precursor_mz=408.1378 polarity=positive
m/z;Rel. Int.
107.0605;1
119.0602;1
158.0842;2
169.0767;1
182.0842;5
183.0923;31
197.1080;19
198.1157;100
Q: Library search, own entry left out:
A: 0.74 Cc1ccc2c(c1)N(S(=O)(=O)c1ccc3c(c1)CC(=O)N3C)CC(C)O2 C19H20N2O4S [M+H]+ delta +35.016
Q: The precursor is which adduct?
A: [M+H]+
Q: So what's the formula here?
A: C22H21N3O3S
Q: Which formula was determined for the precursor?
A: C22H22N3O3S+
Q: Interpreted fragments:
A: 197.1080 C13H13N2+; 183.0923 C12H11N2+
Q: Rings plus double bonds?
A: 14
Q: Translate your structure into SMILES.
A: Cc1ccc(Nc2ccccc2NS(=O)(=O)c2ccc3c(c2)CCC(=O)N3)cc1
Q: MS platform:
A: Bruker timsTOF Pro 2
Q: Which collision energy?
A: 20/40/60 eV combined
Q: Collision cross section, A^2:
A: 200.9
